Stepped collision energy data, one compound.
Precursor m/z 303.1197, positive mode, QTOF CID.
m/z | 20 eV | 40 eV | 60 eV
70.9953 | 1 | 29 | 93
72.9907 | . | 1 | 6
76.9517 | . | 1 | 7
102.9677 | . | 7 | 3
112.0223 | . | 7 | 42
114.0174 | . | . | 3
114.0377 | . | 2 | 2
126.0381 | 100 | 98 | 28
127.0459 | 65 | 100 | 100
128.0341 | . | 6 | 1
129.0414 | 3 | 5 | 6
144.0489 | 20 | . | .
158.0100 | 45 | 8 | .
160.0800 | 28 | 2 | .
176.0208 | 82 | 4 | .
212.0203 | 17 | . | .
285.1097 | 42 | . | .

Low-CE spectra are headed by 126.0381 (C6H8NS+); high-CE spectra are headed by 127.0459 (C6H9NS+).
Ionized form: [M+H]+. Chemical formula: C13H22N2O2S2. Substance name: 2-[(2-ethyl-1,3-thiazol-4-yl)methanesulfinyl]-N-(2-methylpropyl)propanamide. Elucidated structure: CCc1nc(CS(=O)C(C)C(=O)NCC(C)C)cs1.
